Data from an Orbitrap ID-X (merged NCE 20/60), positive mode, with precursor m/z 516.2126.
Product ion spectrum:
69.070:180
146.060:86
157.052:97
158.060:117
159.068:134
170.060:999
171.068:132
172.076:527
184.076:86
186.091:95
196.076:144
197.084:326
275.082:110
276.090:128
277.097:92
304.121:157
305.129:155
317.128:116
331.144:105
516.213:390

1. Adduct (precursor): [M]+
2. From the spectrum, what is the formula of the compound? C29H30N3O6+
3. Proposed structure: CCN1C(=CC=Cc2oc3ccccc3[n+]2CCCCCC(=O)ON2C(=O)CCC2=O)Oc2ccccc21
4. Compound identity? CY2-SE
